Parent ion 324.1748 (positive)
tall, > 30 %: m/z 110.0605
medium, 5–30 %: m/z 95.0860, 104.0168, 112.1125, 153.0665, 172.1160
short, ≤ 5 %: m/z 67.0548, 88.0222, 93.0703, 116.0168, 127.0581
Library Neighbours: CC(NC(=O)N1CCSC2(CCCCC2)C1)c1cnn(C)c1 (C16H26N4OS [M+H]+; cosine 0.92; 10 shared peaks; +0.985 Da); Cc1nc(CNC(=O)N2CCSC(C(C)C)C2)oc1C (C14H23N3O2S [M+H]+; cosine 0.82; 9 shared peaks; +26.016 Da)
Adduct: [M+H]+
Formula: C16H25N3O2S
Fragments: 153.0665 C7H9N2O2+; 110.0605 C6H8NO+; 95.0860 C7H11+
Smiles: Cc1nc(CNC(=O)N2CCSC3(CCCCC3)C2)oc1C
Instrument: Bruker timsTOF Pro 2
Collision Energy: 40 eV
Ccs: 180.4
